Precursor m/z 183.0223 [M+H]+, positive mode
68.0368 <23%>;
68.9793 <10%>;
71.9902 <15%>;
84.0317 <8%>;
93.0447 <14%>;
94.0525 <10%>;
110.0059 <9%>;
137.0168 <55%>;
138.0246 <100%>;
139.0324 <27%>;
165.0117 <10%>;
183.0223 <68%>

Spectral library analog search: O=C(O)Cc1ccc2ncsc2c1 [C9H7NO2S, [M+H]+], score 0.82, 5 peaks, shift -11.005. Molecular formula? C7H6N2O2S. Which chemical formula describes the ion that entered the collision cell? C7H7N2O2S+. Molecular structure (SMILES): O=C(O)Cc1csc2nccn12. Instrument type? Orbitrap ID-X, MSn scans merged into one pseudo-MS2. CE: merged NCE 20/40/45/60.
